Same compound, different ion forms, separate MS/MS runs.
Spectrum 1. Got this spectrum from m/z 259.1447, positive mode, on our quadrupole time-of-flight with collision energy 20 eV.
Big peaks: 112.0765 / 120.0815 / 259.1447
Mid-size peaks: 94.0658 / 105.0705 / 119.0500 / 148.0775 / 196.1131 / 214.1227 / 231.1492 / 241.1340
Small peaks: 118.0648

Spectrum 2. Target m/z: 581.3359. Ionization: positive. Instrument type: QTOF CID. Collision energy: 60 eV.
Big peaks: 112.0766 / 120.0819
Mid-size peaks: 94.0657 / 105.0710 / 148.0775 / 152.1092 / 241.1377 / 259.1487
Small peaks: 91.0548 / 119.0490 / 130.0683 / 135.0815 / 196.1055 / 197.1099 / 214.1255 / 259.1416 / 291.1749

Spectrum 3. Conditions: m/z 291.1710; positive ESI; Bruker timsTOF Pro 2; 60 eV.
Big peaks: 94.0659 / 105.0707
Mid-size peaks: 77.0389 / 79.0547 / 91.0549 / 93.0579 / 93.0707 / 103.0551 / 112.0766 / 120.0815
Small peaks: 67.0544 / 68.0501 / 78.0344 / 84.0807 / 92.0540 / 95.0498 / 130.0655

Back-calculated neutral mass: 290.1636 from 259.1447 as [M+H-CH3OH]+, 290.1643 from 581.3359 as [2M+H]+, 290.1637 from 291.1710 as [M+H]+.
1. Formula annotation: C16H22N2O3
2. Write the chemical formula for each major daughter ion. from the [M+H-CH3OH]+ precursor, 231.1492 C14H19N2O+; 148.0775 C9H10NO+; 120.0815 C8H10N+; 112.0765 C6H10NO+; 94.0658 C6H8N+
3. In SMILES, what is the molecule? COCc1ccccc1CNC(=O)C1CC2OCCC2N1
